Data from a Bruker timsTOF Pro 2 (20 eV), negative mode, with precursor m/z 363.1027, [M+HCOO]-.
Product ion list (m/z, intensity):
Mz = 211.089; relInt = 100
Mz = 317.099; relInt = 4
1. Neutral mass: 318.1050
2. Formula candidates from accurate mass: C13H19FN2O4S (-1.4 ppm), C11H24FO5PS (-6.6 ppm), C10H23ClN2O5S (+9.0 ppm), C11H16F2N6OS (-9.2 ppm); 66 CHNOPSFCl formulas within 10 ppm
3. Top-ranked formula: C13H19FN2O4S
4. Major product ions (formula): 317.099 C13H18FN2O4S-, 211.089 C10H12FN2O2-
5. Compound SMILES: CCOc1ccc(CNC(=O)NCCS(C)(=O)=O)cc1F
